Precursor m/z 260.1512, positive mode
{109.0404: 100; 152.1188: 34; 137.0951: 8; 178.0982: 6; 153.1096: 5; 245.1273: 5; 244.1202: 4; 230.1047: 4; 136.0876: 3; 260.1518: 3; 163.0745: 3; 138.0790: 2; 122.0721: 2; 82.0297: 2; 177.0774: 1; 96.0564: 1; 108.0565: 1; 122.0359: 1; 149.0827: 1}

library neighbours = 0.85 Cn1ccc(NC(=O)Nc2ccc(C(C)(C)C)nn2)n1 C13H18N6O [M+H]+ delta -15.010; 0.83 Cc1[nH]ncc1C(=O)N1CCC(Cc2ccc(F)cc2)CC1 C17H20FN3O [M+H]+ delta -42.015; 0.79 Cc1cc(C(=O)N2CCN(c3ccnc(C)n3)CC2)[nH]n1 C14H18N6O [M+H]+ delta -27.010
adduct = [M+H]+
formula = C13H17N5O
neutral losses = CH3 (a methyl radical) to 245.1273
smiles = c1nn(C)cc1C(=O)Nc1cnc(C(C)(C)C)nc1
instrument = Bruker timsTOF Pro 2
collision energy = 40 eV
ccs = 167.8
